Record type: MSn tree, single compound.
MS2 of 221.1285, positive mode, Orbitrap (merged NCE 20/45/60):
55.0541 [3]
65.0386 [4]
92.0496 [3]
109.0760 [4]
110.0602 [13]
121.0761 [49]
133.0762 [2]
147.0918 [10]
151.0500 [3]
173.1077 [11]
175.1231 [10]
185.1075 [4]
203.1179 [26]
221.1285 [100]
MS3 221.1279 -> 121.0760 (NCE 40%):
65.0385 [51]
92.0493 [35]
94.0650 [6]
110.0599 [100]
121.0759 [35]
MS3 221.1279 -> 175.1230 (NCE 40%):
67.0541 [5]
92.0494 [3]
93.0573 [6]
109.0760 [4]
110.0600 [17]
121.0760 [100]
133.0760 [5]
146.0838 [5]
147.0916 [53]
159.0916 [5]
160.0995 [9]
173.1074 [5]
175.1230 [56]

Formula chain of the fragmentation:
C12H17N2O2+ -(C5H8O2)-> C7H9N2+
C12H17N2O2+ -(CH2O2)-> C11H15N2+
adduct: [M+H]+
formula: C12H16N2O2
smiles: Cc1ccc(N2CCC(C(=O)O)CC2)nc1
